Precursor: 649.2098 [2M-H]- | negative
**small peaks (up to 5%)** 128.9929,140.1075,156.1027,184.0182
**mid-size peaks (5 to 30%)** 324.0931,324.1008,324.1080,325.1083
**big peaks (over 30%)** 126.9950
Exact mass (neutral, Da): 325.1081
Formula: C16H20ClNO4
Molecular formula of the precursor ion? C32H39Cl2N2O8-
Interpreted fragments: 324.1008 C16H19ClNO4-, 156.1027 C8H14NO2-, 126.9950 C6H4ClO-
Please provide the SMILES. O=C(O)CC1CCCN(C(=O)COc2ccccc2Cl)CC1
Which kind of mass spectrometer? Bruker timsTOF Pro 2
Energy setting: 60 eV
Collision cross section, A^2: 243.6
